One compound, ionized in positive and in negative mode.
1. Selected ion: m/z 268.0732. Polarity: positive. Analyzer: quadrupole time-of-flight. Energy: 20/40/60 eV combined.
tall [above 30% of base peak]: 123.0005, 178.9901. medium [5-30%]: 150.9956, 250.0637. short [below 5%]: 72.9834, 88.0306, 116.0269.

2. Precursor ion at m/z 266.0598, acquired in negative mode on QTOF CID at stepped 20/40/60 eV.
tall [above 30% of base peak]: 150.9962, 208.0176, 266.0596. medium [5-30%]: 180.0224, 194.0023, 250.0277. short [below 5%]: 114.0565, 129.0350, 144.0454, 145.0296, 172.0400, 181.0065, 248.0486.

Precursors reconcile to 267.0659 from 268.0732 as [M+H]+, 267.0671 from 266.0598 as [M-H]-.
- Which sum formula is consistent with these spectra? C13H14ClNO3
- Note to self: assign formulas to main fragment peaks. from the [M-H]- precursor, 250.0277 C12H9ClNO3-, 208.0176 C10H7ClNO2-, 194.0023 C9H5ClNO2-, 180.0224 C9H7ClNO-, 150.9962 C8H4ClO-
- Enter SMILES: CC(C)(O)CNC(=O)c1ccc(Cl)c2occc12
